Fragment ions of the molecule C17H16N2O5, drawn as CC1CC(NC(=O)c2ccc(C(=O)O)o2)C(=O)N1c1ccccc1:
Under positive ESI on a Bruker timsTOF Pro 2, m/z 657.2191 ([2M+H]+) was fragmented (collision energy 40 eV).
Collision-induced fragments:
**High [over 30%]** 329.1135
**Mid [5 to 30%]** 311.1033; 174.0914
Collision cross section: 238.9
